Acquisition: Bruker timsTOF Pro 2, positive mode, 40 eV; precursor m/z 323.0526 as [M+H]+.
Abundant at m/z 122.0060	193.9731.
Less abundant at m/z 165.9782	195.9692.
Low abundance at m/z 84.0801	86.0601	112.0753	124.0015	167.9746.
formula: C14H14N2O3S2
smiles: O=C(O)C1CCN(C(=O)c2csc(-c3cccs3)n2)CC1
name: 1-[2-(thiophen-2-yl)-1,3-thiazole-4-carbonyl]piperidine-4-carboxylic acid
